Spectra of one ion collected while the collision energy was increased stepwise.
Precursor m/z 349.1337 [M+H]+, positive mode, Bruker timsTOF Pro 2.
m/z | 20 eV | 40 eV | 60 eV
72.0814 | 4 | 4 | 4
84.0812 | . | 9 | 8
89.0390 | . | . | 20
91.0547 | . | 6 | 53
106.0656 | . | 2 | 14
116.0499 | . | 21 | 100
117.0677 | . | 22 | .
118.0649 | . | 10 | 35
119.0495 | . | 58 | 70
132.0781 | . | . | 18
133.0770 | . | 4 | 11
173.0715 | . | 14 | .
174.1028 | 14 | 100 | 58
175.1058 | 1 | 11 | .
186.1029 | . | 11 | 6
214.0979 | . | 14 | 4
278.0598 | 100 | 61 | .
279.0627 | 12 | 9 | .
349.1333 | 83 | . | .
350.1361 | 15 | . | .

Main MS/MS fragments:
278.0598 C12H12N3O3S+; 174.1028 C10H12N3+; 91.0547 C7H7+; 89.0390 C7H5+
Composition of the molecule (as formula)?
C16H20N4O3S
Translate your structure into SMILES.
Cc1ccccc1-c1nnc(S(=O)(=O)CC(=O)N(C)C2CC2)n1C
